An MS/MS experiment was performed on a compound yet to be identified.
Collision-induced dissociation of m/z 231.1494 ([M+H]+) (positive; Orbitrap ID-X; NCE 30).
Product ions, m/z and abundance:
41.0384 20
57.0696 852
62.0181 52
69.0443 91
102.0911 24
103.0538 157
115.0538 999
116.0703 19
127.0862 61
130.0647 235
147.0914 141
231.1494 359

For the [M+H]+ case the neutral comes to 231.1494 - 1.0073 = 230.1421 Da.
Note: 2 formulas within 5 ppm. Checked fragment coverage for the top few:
C14H18N2O +0.9 ppm, 97%
C11H19FN2O2 -4.1 ppm, 40%
The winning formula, C14H18N2O, shows a +0.9 ppm deviation and RDBE 7.
How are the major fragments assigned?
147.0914 C9H11N2+, loss of C5H8O
130.0647 C9H8N+, loss of C5H11NO
127.0862 C6H11N2O+, loss of C8H8
115.0538 C9H7+, loss of C5H12N2O
103.0538 C8H7+, loss of C6H12N2O
69.0443 C3H5N2+, loss of C11H14O
57.0696 C4H9+, loss of C10H10N2O; butyl cation
Substructures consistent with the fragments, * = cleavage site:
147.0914 *N1N=CCC1c1ccccc1
130.0647 *N=CCC(*)c1ccccc1
127.0862 *C=NN(*)C(=O)C(C)(C)C
103.0538 *CC(*)c1ccccc1
Conclusion: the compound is CC(C)(C)C(=O)N1N=CCC1c1ccccc1, formula C14H18N2O.
Note: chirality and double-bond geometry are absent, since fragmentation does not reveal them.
